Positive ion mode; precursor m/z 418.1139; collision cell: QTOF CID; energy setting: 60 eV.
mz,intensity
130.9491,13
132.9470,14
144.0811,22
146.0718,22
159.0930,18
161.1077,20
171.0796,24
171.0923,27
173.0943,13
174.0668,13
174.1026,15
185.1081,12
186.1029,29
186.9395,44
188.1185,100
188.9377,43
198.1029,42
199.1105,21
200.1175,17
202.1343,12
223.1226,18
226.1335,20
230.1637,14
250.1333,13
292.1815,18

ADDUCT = [M+H]+
PRECURSOR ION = C20H25BrN3O2+
FORMULA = C20H24BrN3O2
RDBE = 10
SMILES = Cc1cc(Br)oc1C(=O)Nc1c(N2CCCC2)cccc1N1CCCC1
